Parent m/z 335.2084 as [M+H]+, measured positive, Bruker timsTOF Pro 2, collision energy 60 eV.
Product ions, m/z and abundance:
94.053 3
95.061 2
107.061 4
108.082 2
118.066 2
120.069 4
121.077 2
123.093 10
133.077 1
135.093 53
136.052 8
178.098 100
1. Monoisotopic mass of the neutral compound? 334.2005
2. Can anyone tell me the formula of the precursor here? C17H27N4O3+
3. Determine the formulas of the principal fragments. 178.098 C9H12N3O+, 136.052 C6H6N3O+, 135.093 C8H11N2+, 123.093 C7H11N2+, 120.069 C7H8N2+
4. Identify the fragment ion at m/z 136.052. C6H6N3O+
5. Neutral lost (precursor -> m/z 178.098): C8H15NO2
6. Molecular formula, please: C17H26N4O3
7. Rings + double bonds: 7
8. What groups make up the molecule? urea; morpholine; imidazole
9. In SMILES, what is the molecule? O=C(NCc1cnc2n1CCCC2)N1CCOC2(CCOCC2)C1
10. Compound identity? N-({5H,6H,7H,8H-imidazo[1,2-a]pyridin-3-yl}methyl)-1,9-dioxa-4-azaspiro[5.5]undecane-4-carboxamide
